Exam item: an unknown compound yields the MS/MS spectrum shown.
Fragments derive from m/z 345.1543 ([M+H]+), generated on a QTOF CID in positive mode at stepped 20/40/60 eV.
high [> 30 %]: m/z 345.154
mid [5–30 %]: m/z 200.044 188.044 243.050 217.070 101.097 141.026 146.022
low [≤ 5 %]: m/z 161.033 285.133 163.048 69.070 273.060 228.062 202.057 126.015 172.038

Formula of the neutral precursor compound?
C15H19F3N4O2
Structure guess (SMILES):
CCC(C)C(OC)C(=O)NCc1nnc2ccc(C(F)(F)F)cn12
